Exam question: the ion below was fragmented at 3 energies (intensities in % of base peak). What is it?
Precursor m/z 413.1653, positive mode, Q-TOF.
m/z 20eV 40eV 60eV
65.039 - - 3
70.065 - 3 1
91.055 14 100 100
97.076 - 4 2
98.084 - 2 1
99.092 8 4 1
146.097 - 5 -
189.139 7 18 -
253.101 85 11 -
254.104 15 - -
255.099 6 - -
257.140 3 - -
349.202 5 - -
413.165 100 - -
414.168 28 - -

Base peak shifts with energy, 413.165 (C21H25N4O3S+) first, then 91.055 (C7H7+) at the top of the ramp.
- Identify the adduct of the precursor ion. [M+H]+
- Formula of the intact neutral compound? C21H24N4O3S
- Identify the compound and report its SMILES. N#Cc1ccc(NC(=O)CCN2CCN(S(=O)(=O)Cc3ccccc3)CC2)cc1
